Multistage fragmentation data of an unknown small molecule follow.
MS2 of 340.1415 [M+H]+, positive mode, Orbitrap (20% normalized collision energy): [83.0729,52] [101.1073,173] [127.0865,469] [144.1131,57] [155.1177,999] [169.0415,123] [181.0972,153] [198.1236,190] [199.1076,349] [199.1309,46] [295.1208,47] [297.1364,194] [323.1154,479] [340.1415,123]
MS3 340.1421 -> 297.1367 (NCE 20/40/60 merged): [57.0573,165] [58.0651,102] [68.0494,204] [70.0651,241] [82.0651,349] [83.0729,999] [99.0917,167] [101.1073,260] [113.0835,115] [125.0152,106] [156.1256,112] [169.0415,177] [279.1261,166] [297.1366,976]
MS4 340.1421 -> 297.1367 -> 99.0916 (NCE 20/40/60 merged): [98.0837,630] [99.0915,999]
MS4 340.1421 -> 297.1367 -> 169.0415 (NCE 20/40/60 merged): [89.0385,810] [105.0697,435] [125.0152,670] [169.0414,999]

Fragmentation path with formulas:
C16H23ClN3O3+ -(CHNO)-> C15H22ClN2O2+ -(C10H11ClO2)-> C5H11N2+
C16H23ClN3O3+ -(CHNO)-> C15H22ClN2O2+ -(C6H12N2O)-> C9H10ClO+
Anyone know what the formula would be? C16H22ClN3O3. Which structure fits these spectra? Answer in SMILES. C1CCN(C(N)=O)CCN1C(=O)C(C)Oc1ccc(Cl)cc1C.
